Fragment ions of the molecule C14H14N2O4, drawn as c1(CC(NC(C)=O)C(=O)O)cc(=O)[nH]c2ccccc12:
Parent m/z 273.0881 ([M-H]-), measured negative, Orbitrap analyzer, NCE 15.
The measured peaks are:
Strong (30-100%):
170.0603 [C11H8NO-] 229.0972 [C13H13N2O2-]
Medium (5-30%):
58.0293 [C2H4NO-] 273.0865 [C14H13N2O4-]
Weak (0-5%):
158.0601 [C10H8NO-] 214.0501 [C12H8NO3-]
